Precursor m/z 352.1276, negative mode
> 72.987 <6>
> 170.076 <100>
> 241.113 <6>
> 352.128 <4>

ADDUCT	[M-H]-
CANDIDATE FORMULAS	C8H20F4N7O2P (-1.0 ppm), C15H23N5OS2 (+1.3 ppm), C13H25FN3O3PS (+3.0 ppm), C13H24ClF4NO3 (-9.1 ppm); 64 CHNOPSFCl formulas within 10 ppm
FORMULA	C15H23N5OS2
PRECURSOR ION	C15H22N5OS2-
SMILES	CCC(CC)c1nnc(NC(=O)N(CC)CCc2nccs2)s1
NAME	1-ethyl-3-[5-(pentan-3-yl)-1,3,4-thiadiazol-2-yl]-1-[2-(1,3-thiazol-2-yl)ethyl]urea
INSTRUMENT	Bruker timsTOF Pro 2
COLLISION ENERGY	20/40/60 eV combined
CCS	192.1
